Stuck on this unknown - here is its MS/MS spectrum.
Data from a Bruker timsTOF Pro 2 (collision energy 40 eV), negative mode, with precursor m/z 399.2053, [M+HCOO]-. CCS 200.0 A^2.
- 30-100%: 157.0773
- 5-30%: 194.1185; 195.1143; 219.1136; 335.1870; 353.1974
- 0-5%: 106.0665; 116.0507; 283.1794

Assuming [M+HCOO]-, subtracting the adduct gives 399.2053 - 44.9982 = 354.2071 Da for the neutral.
Mass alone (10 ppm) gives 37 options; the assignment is C20H26N4O2, error +4.3 ppm, RDBE 10.
Fragments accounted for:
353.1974 C20H25N4O2-, loss of formic acid from the adduct (CH2O2)
335.1870 C20H23N4O-, loss of CH4O3
195.1143 C10H15N2O2-, loss of C11H12N2O2
157.0773 C10H9N2-, loss of C11H18N2O4
The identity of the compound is N(C(=O)c1cnn(-c2ccccc2C)c1)C1(C(N)=O)CCC(C)(C)CC1, formula C20H26N4O2.
